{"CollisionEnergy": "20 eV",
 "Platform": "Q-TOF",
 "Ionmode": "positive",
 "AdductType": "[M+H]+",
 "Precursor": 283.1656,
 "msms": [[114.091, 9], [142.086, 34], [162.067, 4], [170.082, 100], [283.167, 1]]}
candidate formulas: C14H22N2O4 (+1.3 ppm), C13H27ClO4 (-5.2 ppm), C12H19FN6O (-7.5 ppm), C13H25F2O2P (+8.2 ppm); 18 CHNOPSFCl formulas within 10 ppm
formula: C14H22N2O4
precursor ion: C14H23N2O4+
fragments: 170.082 C8H12NO3+; 142.086 C7H12NO2+; 114.091 C6H12NO+
groups: amide, lactam, alcohol
smiles: O=C(CN1CCCCC(O)C1=O)N1CC2(CCOC2)C1
